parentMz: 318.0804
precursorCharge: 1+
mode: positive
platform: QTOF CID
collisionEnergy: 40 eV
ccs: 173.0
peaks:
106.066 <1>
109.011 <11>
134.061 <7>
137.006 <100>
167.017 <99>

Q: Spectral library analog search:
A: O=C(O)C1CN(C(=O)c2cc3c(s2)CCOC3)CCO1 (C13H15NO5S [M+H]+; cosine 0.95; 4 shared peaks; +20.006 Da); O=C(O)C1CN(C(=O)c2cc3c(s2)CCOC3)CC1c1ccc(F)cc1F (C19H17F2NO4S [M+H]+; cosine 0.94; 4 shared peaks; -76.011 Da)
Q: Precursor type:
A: [M+H]+
Q: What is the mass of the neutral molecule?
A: 317.0722
Q: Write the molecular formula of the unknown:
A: C16H15NO4S
Q: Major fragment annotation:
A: 167.017 C8H7O2S+; 137.006 C7H5OS+; 134.061 C8H8NO+; 109.011 C6H5S+
Q: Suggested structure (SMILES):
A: C1OCCc2sc(C(=O)Nc3ccccc3CC(=O)O)cc21
